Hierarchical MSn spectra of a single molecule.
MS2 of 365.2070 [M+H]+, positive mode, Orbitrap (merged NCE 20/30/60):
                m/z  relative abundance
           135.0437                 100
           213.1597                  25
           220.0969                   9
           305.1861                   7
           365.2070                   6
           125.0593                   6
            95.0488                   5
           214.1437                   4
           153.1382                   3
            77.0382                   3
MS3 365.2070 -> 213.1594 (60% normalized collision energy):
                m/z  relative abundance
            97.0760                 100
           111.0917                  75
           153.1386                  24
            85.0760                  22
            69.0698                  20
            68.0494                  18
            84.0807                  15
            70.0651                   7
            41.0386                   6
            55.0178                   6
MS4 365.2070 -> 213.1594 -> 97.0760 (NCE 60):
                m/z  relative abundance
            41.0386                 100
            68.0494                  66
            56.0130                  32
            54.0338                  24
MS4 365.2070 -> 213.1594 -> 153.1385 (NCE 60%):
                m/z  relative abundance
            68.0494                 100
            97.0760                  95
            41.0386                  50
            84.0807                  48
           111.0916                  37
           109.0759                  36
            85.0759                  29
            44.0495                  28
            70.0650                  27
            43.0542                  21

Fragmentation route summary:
C19H29N2O5+ -(C8H8O3)-> C11H21N2O2+ -(C2H4O2)-> C9H17N2+
1. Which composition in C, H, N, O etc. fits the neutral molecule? C19H28N2O5
2. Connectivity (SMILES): COC(=O)C(CC(C)C)NC(=O)CCCNC(=O)c1ccc(OC)cc1
